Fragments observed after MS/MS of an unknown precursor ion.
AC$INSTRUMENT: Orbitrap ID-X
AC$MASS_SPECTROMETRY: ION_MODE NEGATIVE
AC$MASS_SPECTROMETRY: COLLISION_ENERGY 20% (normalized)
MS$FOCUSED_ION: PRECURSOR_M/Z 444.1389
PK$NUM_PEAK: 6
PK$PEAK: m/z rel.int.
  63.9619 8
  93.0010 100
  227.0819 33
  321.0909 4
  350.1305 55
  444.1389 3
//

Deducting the [M-H]- adduct from the precursor gives 444.1389 + 1.0073 = 445.1462 Da.
Accurate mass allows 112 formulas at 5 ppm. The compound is C22H24FN3O4S (-2.2 ppm, 12 rings plus double bonds).
Reading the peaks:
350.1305 C20H17FN3O2-, loss of C2H6O2S
321.0909 C15H17N2O4S-, loss of C7H6FN
227.0819 C13H11N2O2-, loss of C9H12FNO2S
93.0010 C2H5O2S-, loss of C20H18FN3O2
63.9619 O2S-, loss of C22H23FN3O2
Give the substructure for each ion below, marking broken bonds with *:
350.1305 *N1CCCc2cc(NC(=O)C3CC(=O)N(c4ccc(F)cc4)C3)ccc21
321.0909 *C(=O)CC(*)C(=O)Nc1ccc2c(c1)CCCN2S(=O)(=O)CC
93.0010 *S(=O)(=O)CC
Formula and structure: C22H24FN3O4S; CCS(=O)(=O)N1CCCc2cc(NC(=O)C3CC(=O)N(c4ccc(F)cc4)C3)ccc21
